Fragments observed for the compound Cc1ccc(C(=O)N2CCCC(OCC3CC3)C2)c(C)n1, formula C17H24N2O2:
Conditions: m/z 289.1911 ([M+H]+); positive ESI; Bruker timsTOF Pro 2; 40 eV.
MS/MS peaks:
abundant (>30%):
106.066 [C7H8N+] / 134.061 [C8H8NO+]
less abundant (5-30%):
79.055 [C6H7+] / 84.081 [C5H10N+] / 136.076 [C8H10NO+] / 289.192 [C17H25N2O2+]
low abundance (<5%):
77.039 [C6H5+] / 108.081 [C7H10N+]
